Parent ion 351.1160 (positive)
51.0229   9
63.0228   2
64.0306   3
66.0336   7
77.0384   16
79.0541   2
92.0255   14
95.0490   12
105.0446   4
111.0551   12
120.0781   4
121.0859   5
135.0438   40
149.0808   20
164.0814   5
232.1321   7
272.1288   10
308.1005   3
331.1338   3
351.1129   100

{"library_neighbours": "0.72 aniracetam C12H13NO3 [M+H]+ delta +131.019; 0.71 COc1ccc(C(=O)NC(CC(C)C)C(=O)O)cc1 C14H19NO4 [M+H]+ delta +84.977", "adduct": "[M+Na]+", "candidate_formulas": "C8H21FN8OS2 (+1.2 ppm), C23H17FO (+1.3 ppm), C15H21FN2O3S (+3.3 ppm), C15H24N2O2S2 (-3.5 ppm), C15H16N6O3 (-4.9 ppm); 30 CHNOPSFCl formulas within 5 ppm", "formula": "C15H21FN2O3S", "precursor_ion": "C15H21FN2NaO3S+", "diagnostic_ions": "77.0384 = phenyl", "smiles": "CC1CCN(C(=O)CN(c2cccc(F)c2)S(C)(=O)=O)CC1", "name": "N-(3-fluorophenyl)-N-[2-(4-methylpiperidin-1-yl)-2-oxoethyl]methanesulfonamide", "instrument": "Orbitrap ID-X, MSn scans merged into one pseudo-MS2", "collision_energy": "merged NCE 20/40/45/60"}
